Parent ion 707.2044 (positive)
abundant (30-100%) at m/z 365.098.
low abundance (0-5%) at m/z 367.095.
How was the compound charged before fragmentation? [2M+Na]+. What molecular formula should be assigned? C15H22N2O3S2. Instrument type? Bruker timsTOF Pro 2. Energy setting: 20/40/60 eV combined. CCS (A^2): 256.3.
